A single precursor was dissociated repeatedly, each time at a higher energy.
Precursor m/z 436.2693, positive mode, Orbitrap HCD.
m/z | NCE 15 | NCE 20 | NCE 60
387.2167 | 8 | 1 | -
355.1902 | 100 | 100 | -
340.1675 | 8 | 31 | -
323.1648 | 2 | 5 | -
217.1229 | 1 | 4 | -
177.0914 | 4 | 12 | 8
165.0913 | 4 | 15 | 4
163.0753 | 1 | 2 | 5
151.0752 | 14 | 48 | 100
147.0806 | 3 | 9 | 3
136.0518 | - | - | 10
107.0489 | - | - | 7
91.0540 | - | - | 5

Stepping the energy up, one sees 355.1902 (C22H27O4+) lose its lead to 151.0752 (C9H11O2+).
- Precursor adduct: [M+NH4]+
- Which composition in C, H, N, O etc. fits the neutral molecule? C24H34O6
- What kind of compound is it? Lignans, neolignans and related compounds > Dibenzylbutane lignans
- Candidate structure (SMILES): COCC(Cc1ccc(OC)c(OC)c1)C(COC)Cc1ccc(OC)c(OC)c1
- Compound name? Phyllanthin
